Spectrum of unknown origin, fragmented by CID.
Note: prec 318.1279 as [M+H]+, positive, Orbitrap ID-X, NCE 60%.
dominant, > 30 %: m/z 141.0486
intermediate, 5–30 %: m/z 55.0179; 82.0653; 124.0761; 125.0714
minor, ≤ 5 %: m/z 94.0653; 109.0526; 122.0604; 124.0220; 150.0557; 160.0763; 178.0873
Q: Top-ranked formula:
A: C16H19N3O2S
Q: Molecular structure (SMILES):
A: COc1ccccc1NC(=O)CCSc1nc(C)cc(C)n1
